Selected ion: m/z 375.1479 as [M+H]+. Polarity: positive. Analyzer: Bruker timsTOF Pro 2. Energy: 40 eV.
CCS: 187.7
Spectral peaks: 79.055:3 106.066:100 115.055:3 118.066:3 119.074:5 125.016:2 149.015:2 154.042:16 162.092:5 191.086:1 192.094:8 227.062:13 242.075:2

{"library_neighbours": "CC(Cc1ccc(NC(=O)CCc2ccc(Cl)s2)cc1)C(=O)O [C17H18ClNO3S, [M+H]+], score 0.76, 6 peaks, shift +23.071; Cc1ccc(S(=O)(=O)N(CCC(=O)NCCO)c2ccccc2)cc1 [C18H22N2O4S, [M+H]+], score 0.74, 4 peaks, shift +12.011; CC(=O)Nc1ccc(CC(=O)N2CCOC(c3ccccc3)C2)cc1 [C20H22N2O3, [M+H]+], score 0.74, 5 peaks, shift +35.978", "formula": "C20H23ClN2O3", "fragments": "154.042 C8H9ClN+; 119.074 C8H9N+; 106.066 C7H8N+", "smiles": "c1ccccc1C(NC(=O)CC)C(=O)NCC(OC)c1ccc(Cl)cc1"}
